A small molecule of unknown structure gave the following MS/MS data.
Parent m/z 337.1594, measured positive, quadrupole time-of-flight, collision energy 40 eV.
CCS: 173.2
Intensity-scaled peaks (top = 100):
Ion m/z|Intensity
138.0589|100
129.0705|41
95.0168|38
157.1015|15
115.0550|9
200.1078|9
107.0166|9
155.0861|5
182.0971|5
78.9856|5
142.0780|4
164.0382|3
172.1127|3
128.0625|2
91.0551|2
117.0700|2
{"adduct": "[M+H]+", "formula": "C17H24N2O3S", "smiles": "CN(CCS(C)(=O)=O)C(=O)NCC1CC12CCc1ccccc12"}
